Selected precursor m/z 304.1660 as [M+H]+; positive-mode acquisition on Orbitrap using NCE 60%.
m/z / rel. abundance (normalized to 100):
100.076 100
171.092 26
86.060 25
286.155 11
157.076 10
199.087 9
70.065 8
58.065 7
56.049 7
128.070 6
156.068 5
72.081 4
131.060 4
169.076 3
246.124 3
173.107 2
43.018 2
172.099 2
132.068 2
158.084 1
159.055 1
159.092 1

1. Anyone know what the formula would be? C16H21N3O3
2. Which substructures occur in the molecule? amide, alcohol, benzene ring, morpholine, imidazole
3. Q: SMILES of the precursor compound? c12ccccc1nc(C(O)CC)n2CC(=O)N1CCOCC1
